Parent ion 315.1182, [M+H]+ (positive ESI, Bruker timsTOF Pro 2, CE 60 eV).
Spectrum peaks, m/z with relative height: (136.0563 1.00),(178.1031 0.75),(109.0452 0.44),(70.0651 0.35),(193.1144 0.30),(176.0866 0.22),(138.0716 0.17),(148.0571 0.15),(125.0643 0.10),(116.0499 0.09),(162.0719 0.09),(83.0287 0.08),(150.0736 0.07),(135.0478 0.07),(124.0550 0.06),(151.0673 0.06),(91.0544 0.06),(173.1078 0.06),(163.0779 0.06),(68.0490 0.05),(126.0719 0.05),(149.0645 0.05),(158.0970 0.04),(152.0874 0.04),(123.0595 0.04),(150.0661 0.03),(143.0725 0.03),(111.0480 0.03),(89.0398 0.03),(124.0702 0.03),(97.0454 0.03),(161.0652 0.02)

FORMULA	C14H19FN2O3S
NAME	N-[1-(2-fluoro-5-methylphenyl)-2-oxopiperidin-3-yl]ethane-1-sulfonamide
SMILES	CCS(=O)(=O)NC1CCCN(c2cc(C)ccc2F)C1=O
